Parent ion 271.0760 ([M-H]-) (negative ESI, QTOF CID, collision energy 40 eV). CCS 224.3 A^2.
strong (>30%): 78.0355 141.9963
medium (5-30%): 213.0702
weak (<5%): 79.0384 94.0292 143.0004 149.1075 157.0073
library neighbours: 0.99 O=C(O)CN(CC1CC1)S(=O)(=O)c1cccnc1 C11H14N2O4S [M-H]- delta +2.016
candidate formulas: C11H16N2O4S (+0.7 ppm), C12H12N6S (-4.2 ppm), C10H19F2O2PS (+7.8 ppm); 40 CHNOPSFCl formulas within 10 ppm
formula: C11H16N2O4S
fragments: 213.0702 C9H13N2O2S-; 141.9963 C5H4NO2S-; 78.0355 C5H4N-
rdbe: 5
name: 2-[N-(butan-2-yl)pyridine-3-sulfonamido]acetic acid
smiles: CCC(C)N(CC(=O)O)S(=O)(=O)c1cccnc1
